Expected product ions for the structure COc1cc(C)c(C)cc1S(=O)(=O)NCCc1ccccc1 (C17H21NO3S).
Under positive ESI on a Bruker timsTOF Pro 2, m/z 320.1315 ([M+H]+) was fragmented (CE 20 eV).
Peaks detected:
# big peaks (over 30%)
105.0703, 199.0433
# mid-size peaks (5 to 30%)
107.0860, 135.0808, 151.0762, 320.1314
# small peaks (up to 5%)
79.0543, 120.0812, 201.0406
Ion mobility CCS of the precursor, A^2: 171.8
